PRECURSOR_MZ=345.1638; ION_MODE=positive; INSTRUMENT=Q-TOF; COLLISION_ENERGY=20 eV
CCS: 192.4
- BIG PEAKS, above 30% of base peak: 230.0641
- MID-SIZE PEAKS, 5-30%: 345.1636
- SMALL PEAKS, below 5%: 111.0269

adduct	[M+H]+
formula	C19H24N2O2S
precursor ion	C19H25N2O2S+
smiles	Cc1sccc1CNc1ccc(C(=O)N(C)C2CCOCC2)cc1
